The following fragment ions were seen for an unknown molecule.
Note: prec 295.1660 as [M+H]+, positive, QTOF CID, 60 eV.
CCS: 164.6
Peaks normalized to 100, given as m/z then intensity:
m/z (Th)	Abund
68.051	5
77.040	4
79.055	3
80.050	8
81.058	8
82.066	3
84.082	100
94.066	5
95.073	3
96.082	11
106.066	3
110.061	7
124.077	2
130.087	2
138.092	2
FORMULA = C15H22N2O4
SMILES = Cc1noc(C)c1CC(C)C(=O)N1CCCCC1C(=O)O
NAME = 1-[3-(3,5-dimethyl-1,2-oxazol-4-yl)-2-methylpropanoyl]piperidine-2-carboxylic acid
